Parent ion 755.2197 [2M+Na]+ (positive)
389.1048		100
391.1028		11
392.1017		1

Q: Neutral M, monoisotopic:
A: 366.1150
Q: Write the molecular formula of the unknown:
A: C19H18N4O2S
Q: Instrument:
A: Bruker timsTOF Pro 2
Q: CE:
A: 60 eV
Q: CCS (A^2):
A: 244.8
